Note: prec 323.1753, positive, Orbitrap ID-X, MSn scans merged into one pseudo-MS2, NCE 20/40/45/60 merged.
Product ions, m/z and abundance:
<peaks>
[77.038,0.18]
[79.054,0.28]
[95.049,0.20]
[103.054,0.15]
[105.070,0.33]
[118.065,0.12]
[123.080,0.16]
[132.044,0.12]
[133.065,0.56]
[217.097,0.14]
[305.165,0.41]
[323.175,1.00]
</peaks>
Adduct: [M+H]+
Formula: C20H22N2O2
Groups: amide; lactam; benzene ring
Smiles: Cc1cc(C)cc(C(=O)Nc2cccc(N3CCCCC3=O)c2)c1
Name: 3,5-dimethyl-N-[3-(2-oxopiperidin-1-yl)phenyl]benzamide
